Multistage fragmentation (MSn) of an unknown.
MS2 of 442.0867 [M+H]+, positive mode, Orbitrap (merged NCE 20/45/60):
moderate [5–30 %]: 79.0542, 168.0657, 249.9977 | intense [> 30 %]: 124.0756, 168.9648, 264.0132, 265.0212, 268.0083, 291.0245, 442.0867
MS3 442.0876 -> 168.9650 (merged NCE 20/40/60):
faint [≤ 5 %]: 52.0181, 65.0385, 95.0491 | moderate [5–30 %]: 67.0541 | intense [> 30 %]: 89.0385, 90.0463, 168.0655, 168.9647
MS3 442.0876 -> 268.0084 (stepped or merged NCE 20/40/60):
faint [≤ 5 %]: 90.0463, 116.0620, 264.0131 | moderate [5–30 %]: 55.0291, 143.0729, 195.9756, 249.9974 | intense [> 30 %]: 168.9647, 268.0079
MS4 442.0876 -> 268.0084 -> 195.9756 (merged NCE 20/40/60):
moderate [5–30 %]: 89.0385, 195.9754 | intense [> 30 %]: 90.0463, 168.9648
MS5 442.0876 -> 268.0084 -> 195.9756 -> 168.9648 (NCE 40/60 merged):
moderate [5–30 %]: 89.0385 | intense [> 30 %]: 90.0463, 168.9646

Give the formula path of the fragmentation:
C20H21BrN5O2+ -(C13H15N5O2)-> C7H6Br+
Determine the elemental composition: C20H20BrN5O2
Structure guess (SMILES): O=C(c1noc2c1CCCC2)N1CCn2c(Cc3cccc(Br)c3)nnc2C1
